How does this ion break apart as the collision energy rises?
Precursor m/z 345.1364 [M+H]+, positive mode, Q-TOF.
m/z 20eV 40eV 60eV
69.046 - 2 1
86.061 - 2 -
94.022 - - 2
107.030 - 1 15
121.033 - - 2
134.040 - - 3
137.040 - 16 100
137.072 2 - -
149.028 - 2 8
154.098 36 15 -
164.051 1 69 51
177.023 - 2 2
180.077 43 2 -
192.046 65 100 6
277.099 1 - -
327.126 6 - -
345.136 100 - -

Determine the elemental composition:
C17H17FN4O3
Report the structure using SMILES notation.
COc1ccc(F)c2[nH]c(C(=O)NC3CC(O)C3n3cccn3)cc12
